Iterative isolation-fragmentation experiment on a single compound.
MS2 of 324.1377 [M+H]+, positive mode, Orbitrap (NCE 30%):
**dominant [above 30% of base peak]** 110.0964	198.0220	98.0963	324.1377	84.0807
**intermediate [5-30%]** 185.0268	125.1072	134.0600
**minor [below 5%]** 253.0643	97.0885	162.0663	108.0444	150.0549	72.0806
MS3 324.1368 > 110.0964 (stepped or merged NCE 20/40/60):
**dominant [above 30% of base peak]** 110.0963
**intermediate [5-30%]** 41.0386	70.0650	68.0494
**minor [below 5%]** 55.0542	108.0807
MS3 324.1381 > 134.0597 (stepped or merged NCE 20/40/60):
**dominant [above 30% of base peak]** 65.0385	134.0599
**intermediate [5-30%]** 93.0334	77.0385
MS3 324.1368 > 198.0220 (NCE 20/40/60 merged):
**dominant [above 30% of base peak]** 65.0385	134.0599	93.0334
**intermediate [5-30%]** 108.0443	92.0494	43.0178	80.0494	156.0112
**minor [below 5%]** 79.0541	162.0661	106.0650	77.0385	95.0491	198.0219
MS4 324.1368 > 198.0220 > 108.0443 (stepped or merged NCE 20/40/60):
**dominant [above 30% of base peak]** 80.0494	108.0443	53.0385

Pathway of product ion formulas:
C15H22N3O3S+ -(C8H10N2O3S)-> C7H12N+
C15H22N3O3S+ -(C7H14N2O2S)-> C8H8NO+
C15H22N3O3S+ -(C7H14N2)-> C8H8NO3S+
Q: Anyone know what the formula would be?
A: C15H21N3O3S
Q: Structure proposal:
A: CC(=O)Nc1ccc(S(=O)(=O)N2CC(N3CCCC3)C2)cc1
